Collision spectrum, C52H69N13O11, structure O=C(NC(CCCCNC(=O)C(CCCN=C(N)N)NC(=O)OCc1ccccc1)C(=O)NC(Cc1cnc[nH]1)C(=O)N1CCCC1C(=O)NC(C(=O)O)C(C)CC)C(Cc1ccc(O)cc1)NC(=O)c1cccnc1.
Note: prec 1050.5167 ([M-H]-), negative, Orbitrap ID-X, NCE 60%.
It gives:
large: m/z 156.078 / 183.150 [C10H19N2O-] / 227.140 [C11H19N2O3-]
medium: m/z 93.046 [C5H5N2-] / 119.050 [C8H7O-] / 121.040 [C6H5N2O-] / 130.087 [C6H12NO2-] / 153.067 / 161.035 / 162.056 / 178.062 / 198.099
